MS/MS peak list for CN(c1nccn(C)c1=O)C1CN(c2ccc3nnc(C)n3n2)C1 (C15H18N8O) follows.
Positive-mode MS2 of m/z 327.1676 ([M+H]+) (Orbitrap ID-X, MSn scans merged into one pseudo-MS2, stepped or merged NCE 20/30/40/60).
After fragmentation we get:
strong (>30%): 164.0817 [C8H10N3O+] 327.1674 [C15H19N8O+] 188.0930 [C9H10N5+]
medium (5-30%): 178.0975 [C9H12N3O+] 121.0633 [C6H7N3+] 149.0582 [C7H7N3O+]
